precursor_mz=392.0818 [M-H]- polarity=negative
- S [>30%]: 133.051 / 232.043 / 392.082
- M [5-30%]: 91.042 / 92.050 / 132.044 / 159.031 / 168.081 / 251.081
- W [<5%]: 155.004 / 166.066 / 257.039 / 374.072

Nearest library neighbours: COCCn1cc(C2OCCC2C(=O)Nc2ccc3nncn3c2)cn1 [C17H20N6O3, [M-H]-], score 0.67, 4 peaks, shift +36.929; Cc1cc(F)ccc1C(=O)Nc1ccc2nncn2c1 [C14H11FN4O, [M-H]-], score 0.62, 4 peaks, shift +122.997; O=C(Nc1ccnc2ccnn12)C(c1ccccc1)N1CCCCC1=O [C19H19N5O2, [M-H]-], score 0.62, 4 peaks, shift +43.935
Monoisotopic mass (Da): 393.0896
Possible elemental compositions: C10H18ClF6N3O4 (+0.2 ppm), C19H15N5O3S (-1.2 ppm), C17H22Cl2FNO4 (-4.9 ppm); 84 CHNOPSFCl formulas within 5 ppm
Composition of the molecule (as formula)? C19H15N5O3S
Structure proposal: O=C(Nc1nc2ccncc2[nH]1)c1ccc(NS(=O)(=O)c2ccccc2)cc1
Which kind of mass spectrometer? Orbitrap ID-X
Energy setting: stepped or merged NCE 20/45/60
